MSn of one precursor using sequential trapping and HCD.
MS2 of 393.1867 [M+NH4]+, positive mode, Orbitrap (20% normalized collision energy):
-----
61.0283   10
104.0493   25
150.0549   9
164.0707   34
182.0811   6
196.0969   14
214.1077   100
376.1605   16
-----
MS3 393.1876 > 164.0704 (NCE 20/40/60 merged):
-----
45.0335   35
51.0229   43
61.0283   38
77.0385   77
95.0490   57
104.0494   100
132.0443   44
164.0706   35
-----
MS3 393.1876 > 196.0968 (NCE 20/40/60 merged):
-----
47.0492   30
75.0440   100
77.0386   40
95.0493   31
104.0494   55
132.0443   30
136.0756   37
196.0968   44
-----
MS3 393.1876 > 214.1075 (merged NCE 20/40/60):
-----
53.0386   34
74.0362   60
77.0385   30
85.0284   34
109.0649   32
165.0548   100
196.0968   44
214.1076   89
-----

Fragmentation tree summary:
C16H29N2O9+ -(C7H19NO7)-> C9H10NO2+
C16H29N2O9+ -(C6H15NO6)-> C10H14NO3+
C16H29N2O9+ -(C6H13NO5)-> C10H16NO4+
{"formula": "C16H25NO9", "np_class": "Amino acids and Peptides / Amino acid glycosides / Cyanogenic glycosides", "smiles": "COC1CC(OC2OC(CO)C(O)C(O)C2O)C(=CC#N)C(O)C1OC", "name": "Simmondsin"}
